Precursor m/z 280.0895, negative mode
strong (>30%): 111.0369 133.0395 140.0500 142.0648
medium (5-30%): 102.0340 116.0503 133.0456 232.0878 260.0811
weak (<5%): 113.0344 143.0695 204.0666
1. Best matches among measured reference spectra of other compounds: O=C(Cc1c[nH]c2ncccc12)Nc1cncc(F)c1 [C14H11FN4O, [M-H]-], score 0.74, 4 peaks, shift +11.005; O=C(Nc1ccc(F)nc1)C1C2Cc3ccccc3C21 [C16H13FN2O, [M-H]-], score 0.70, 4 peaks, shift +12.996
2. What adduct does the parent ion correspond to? [M-H]-
3. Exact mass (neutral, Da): 281.0964
4. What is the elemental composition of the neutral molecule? C16H12FN3O
5. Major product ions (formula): 142.0648 C10H8N-, 140.0500 C10H6N-, 133.0395 C7H5N2O-, 116.0503 C8H6N-, 111.0369 C5H4FN2-
6. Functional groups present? amide; nitrile; benzene ring; pyridine; aryl fluoride
7. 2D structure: N#Cc1ccc(C2(C(=O)Nc3ccncc3F)CC2)cc1
8. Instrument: Bruker timsTOF Pro 2
9. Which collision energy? 40 eV
10. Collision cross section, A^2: 164.4
